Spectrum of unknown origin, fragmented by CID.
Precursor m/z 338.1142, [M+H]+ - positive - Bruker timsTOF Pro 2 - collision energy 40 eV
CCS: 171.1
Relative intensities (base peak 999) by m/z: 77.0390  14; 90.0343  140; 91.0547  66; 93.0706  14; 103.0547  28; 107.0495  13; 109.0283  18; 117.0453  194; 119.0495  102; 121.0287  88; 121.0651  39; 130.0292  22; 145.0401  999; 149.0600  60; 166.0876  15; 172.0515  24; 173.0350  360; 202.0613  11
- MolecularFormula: C18H15N3O4
- Deduced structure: O=C(NCC1COc2ccccc2O1)c1n[nH]c(=O)c2ccccc12
